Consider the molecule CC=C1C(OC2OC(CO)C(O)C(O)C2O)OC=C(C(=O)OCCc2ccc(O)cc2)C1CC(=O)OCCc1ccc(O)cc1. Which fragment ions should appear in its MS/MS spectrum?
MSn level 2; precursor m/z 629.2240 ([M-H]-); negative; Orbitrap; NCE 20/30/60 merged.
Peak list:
59.0133[20] "C2H3O2-"
69.0343[87] "C4H5O-"
87.0084[61] "C3H3O3-"
113.0242[47] "C5H5O3-"
139.0036[25] "C6H3O4-"
207.0656[69] "C11H11O4-"
259.0962[35] "C15H15O4-"
397.1278[100] "C22H21O7-"
467.1681[33] "C26H27O8-"
